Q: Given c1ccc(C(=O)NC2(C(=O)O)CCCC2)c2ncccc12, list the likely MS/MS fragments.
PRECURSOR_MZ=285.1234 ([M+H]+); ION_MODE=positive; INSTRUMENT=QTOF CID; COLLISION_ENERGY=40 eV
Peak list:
{"masses": [128.050, 155.061, 156.045],
 "heights": [32, 7, 100]}
